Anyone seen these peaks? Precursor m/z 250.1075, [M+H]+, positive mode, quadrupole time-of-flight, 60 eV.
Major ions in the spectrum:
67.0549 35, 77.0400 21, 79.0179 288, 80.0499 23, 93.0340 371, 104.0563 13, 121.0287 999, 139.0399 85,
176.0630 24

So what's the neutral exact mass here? 249.1001. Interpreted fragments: 139.0399 C7H7O3+, 121.0287 C7H5O2+, 93.0340 C6H5O+, 79.0179 C5H3O+, 67.0549 C5H7+. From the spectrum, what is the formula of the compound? C13H15NO4. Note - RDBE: 7. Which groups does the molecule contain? carboxylic acid; amide; furan. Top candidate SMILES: Cc1oc(CNC(=O)C2CC=CC2)cc1C(=O)O.
